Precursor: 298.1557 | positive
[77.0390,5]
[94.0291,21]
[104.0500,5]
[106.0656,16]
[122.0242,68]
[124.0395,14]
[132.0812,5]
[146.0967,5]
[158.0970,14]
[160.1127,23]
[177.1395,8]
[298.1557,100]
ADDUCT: [M+H]+
FORMULA: C17H19N3O2
FRAGMENTS: 160.1127 C11H14N+; 158.0970 C11H12N+; 122.0242 C6H4NO2+; 106.0656 C7H8N+; 94.0291 C5H4NO+
SMILES: O=C(NCC1CCN(c2ccccc2)C1)c1cccnc1O
NAME: 2-hydroxy-N-[(1-phenylpyrrolidin-3-yl)methyl]pyridine-3-carboxamide
INSTRUMENT: Bruker timsTOF Pro 2
COLLISION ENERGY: 20/40/60 eV combined
CCS: 168.7
